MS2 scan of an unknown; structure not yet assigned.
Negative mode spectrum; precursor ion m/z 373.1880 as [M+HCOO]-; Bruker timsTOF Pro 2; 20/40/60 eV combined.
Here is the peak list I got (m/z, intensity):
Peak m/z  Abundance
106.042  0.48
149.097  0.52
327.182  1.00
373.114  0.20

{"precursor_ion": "C19H25N4O4-", "neutral_losses": "CH2O2 (formic acid from the adduct) to 327.182", "formula": "C18H24N4O2", "rdbe": "9", "groups": "amide, benzene ring", "smiles": "CCCOc1cccc(CC(=O)NC2CCc3nnn(C)c3C2)c1"}
